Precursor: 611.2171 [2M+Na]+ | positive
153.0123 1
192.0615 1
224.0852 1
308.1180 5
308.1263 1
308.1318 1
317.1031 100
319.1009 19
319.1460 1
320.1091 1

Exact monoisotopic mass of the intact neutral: 294.1135. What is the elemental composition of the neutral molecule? C15H19ClN2O2. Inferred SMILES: Cc1ccc(C(=O)N2CCCC(CC(N)=O)C2)c(Cl)c1. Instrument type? Bruker timsTOF Pro 2. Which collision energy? 40 eV. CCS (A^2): 238.7.
